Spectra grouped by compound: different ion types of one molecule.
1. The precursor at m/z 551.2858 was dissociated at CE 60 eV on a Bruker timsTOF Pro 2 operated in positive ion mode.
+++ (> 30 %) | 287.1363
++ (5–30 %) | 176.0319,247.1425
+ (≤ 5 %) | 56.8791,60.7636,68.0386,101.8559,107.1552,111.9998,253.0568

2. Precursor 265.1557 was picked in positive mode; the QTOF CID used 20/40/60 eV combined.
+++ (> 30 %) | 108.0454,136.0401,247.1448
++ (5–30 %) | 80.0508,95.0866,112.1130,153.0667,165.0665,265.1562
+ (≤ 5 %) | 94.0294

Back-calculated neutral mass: 264.1483 from 551.2858 as [2M+Na]+, 264.1484 from 265.1557 as [M+H]+.
- What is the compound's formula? C14H20N2O3
- Key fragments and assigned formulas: from the [M+H]+ precursor, 247.1448 C14H19N2O2+, 165.0665 C8H9N2O2+, 136.0401 C7H6NO2+, 108.0454 C6H6NO+, 95.0866 C7H11+
- Tentative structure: CCC1(CO)CCCN1C(=O)c1ncoc1C1CC1
- So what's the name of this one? [1-(5-cyclopropyl-1,3-oxazole-4-carbonyl)-2-ethylpyrrolidin-2-yl]methanol
